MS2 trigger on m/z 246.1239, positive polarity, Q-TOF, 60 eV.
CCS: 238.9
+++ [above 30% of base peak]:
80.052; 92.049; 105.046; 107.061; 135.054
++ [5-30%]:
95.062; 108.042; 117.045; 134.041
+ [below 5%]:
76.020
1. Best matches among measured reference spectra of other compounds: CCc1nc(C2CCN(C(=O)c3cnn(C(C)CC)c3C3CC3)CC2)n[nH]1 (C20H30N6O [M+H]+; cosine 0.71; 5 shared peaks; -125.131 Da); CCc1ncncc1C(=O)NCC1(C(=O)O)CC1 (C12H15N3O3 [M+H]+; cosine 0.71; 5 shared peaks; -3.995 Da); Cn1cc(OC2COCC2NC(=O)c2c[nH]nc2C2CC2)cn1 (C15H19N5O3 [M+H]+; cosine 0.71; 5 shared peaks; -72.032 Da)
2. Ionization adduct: [M+H]+
3. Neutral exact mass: 245.1164
4. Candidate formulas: C13H15N3O2 (+0.8 ppm), C8H18F3N3S (-3.0 ppm), C10H16FN3O3 (-3.9 ppm), C7H17F2N3O4 (-8.5 ppm); 10 CHNOPSFCl formulas within 10 ppm
5. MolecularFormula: C13H15N3O2
6. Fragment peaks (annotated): 117.045 C7H5N2+, 107.061 C6H7N2+, 105.046 C6H5N2+
7. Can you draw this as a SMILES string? O=C(N)c1ccc2c(c1)[nH]c(=O)n2C1CCCC1
8. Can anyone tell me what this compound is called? 1-cyclopentyl-2-oxo-2,3-dihydro-1H-1,3-benzodiazole-5-carboxamide
